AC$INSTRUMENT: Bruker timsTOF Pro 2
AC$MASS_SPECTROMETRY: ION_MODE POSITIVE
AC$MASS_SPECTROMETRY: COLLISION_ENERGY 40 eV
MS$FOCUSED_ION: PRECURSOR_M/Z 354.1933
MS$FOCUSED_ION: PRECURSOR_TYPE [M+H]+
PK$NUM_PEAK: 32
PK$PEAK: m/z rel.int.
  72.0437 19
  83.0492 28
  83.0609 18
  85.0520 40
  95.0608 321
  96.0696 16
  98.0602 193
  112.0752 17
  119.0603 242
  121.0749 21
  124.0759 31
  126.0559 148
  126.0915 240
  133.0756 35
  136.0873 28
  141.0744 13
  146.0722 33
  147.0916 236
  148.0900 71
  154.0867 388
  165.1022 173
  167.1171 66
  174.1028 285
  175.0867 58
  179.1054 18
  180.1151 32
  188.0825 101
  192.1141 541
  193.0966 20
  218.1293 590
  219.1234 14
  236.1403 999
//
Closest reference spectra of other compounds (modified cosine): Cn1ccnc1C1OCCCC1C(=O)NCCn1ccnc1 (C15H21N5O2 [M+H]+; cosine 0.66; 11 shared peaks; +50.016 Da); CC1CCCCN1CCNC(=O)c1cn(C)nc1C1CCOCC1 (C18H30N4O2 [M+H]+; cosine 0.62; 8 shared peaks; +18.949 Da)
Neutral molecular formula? C19H23N5O2
Peak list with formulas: 236.1403 C12H18N3O2+, 218.1293 C12H16N3O+, 192.1141 C10H14N3O+, 154.0867 C8H12NO2+, 95.0608 C5H7N2+
Connectivity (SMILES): O=C(NCCn1cnc2ccccc21)C1CCCOC1c1ccnn1C
